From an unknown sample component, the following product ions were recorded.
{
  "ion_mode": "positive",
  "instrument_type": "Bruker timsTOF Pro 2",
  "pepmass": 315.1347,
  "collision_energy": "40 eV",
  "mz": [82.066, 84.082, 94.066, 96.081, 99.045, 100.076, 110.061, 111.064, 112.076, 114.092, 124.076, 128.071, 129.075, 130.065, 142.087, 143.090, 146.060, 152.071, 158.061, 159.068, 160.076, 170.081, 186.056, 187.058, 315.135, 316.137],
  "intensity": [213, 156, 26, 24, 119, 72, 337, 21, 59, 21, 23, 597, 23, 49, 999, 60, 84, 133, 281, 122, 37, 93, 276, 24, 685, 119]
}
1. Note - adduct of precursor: [M+H]+
2. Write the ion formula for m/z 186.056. C11H8NO2+
3. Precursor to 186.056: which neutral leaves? C6H11NO2
4. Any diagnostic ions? 84.082 = tetrahydropyridinium (piperidine type)
5. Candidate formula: C17H18N2O4
6. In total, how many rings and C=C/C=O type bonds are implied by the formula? 10
7. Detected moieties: carboxylic acid; amide; benzene ring; pyridine; piperidine
8. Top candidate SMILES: O=C(O)C1CCCN(C(=O)Cn2ccc(=O)c3ccccc32)C1
9. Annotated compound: 1-[2-(4-oxo-1,4-dihydroquinolin-1-yl)acetyl]piperidine-3-carboxylic acid
